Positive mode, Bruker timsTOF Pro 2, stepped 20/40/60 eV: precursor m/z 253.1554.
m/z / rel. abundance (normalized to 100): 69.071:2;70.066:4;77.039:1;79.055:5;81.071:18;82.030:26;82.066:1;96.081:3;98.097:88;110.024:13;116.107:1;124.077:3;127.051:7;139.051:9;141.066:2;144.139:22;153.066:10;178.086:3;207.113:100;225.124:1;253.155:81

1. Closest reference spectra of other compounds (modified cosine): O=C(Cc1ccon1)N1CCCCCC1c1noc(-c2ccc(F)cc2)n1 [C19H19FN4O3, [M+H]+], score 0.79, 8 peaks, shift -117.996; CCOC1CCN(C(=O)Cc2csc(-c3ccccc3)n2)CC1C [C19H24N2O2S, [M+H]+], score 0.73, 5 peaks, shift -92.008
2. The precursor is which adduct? [M+H]+
3. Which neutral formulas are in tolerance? C13H20N2O3 (+2.9 ppm), C11H22F2N2S (+3.8 ppm), C12H25ClO3 (-4.4 ppm), C8H21ClN6O (+6.3 ppm); 10 CHNOPSFCl formulas within 10 ppm
4. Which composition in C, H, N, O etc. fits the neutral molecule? C13H20N2O3
5. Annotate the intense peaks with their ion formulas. 207.113 C11H15N2O2+; 144.139 C8H18NO+; 98.097 C6H12N+; 82.030 C4H4NO+; 81.071 C6H9+
6. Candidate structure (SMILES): CCOCC1CCCN(C(=O)Cc2ccon2)C1
